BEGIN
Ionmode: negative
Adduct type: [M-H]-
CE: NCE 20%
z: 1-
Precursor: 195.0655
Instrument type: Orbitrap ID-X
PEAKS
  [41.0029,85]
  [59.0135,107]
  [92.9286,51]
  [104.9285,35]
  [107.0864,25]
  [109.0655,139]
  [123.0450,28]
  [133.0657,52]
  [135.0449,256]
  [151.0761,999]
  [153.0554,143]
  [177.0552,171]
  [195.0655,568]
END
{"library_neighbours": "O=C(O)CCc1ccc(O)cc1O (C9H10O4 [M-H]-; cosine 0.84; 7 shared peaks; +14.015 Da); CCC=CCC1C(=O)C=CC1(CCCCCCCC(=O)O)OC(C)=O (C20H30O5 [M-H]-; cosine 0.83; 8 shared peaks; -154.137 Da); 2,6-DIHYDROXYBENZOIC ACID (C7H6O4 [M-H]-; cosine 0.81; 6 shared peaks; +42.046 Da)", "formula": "C10H12O4", "fragments": "177.0552 C10H9O3-; 151.0761 C9H11O2-; 135.0449 C8H7O2-", "smiles": "Cc1oc(=O)ccc1CCCC(=O)O"}
